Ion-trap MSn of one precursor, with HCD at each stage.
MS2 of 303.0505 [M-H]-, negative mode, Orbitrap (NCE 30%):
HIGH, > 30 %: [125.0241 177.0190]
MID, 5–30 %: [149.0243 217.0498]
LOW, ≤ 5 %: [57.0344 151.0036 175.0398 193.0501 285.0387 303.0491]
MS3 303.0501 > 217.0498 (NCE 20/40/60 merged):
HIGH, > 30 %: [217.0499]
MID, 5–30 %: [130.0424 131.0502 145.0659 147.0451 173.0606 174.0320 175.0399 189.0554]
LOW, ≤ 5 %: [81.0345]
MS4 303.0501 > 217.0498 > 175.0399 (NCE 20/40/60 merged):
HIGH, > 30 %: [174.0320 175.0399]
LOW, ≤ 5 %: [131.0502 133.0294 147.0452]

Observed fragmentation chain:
C15H11O7- -(C3H2O3)-> C12H9O4- -(C2H2O)-> C10H7O3-
1. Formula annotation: C15H12O7
2. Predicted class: Flavans
3. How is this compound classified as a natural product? Shikimates and Phenylpropanoids; Flavonoids; Dihydroflavonols
4. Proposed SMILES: O=C1c2c(O)cc(O)cc2OC(c2c(O)cccc2O)C1O
